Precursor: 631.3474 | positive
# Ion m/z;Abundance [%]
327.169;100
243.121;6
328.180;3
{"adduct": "[2M+Na]+", "formula": "C17H24N2O3", "fragments": "327.169 C17H24N2NaO3+", "instrument": "Bruker timsTOF Pro 2", "collision_energy": "60 eV", "ccs": "244.1"}
